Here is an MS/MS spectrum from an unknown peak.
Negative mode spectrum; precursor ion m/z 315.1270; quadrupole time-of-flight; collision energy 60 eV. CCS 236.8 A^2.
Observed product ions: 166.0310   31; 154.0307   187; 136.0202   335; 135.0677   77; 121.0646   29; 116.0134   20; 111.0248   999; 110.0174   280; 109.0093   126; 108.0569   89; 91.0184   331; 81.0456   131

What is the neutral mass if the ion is [M-H]-? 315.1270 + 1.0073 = 316.1343 Da.
Exam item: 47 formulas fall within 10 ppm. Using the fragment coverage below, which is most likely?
C18H21ClN2O +0.1 ppm, 100%
C17H21N2O2P +0.7 ppm, 100%
C13H18F2N4O3 -1.3 ppm, 100%
C16H17FN4O2 +2.3 ppm, 100%
C19H16N4O +5.9 ppm, 100%
Fragment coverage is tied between C16H17FN4O2 and C19H16N4O; the assignment is C16H17FN4O2 (+2.3 ppm, RDBE 10).
The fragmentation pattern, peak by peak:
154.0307 C7H5FNO2-, loss of C9H11N3
136.0202 C7H3FNO-, loss of C9H13N3O
135.0677 C6H7N4-, loss of C10H9FO2
111.0248 C6H4FO-, loss of C10H12N4O
109.0093 C6H2FO-, loss of C10H14N4O
108.0569 C5H6N3-, loss of C11H10FNO2
91.0184 C6H3O-, loss of C10H13FN4O
Fragment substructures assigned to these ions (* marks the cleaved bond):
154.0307 *NC(=O)c1ccc(F)cc1O
136.0202 *NC(=O)c1ccc(F)cc1*
111.0248 *c1ccc(F)cc1O
109.0093 *c1ccc(F)cc1O
Everything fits N-[(4,5-dicyclopropyl-4H-1,2,4-triazol-3-yl)methyl]-4-fluoro-2-hydroxybenzamide, C16H17FN4O2, SMILES O=C(NCc1nnc(C2CC2)n1C1CC1)c1ccc(F)cc1O.
